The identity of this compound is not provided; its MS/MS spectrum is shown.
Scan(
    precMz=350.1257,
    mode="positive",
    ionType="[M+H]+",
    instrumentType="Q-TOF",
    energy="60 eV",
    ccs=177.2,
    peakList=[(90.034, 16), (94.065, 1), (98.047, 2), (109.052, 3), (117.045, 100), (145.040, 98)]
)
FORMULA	C18H15N5O3
SMILES	Cc1nnc(COc2ccc(NC(=O)c3ccc4[nH]cnc4c3)cc2)o1
